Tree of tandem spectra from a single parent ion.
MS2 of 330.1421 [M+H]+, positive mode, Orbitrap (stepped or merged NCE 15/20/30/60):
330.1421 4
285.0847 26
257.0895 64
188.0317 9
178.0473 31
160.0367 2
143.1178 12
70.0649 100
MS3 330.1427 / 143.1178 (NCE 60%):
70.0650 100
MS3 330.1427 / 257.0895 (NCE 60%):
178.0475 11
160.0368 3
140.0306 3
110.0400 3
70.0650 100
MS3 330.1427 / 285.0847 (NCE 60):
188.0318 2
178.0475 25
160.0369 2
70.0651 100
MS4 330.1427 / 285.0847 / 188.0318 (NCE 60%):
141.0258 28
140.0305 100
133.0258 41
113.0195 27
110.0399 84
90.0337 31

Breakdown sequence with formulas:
C15H19F3N3O2+, minus C8H4F3NO gives C7H15N2O+
C15H19F3N3O2+, minus C3H7NO gives C12H12F3N2O+
C15H19F3N3O2+, minus C2H7N gives C13H12F3N2O2+, minus C5H7NO gives C8H5F3NO+
{"formula": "C15H18F3N3O2", "smiles": "c1(C(F)(F)F)cccc(CC(=O)N2CCCC2C(=O)N(C)C)n1"}
